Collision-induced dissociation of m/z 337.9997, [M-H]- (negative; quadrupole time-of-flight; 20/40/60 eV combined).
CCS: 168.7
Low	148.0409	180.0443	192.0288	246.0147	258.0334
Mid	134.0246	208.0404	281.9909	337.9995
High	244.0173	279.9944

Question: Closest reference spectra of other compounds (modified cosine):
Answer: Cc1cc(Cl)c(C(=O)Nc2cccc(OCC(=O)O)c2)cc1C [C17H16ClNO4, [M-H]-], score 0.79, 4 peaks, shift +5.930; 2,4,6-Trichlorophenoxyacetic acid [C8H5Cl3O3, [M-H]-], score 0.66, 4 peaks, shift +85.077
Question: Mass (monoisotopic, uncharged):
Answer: 339.0065
Question: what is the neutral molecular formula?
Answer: C15H11Cl2NO4
Question: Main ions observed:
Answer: 279.9944 C13H8Cl2NO2-; 244.0173 C13H7ClNO2-; 208.0404 C13H6NO2-; 148.0409 C8H6NO2-; 134.0246 C7H4NO2-
Question: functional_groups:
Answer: carboxylic acid; amide; benzene ring; aryl chloride
Question: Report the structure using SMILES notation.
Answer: O=C(O)COc1cccc(NC(=O)c2cccc(Cl)c2Cl)c1
Question: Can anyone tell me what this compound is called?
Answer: 2-[3-(2,3-dichlorobenzamido)phenoxy]acetic acid
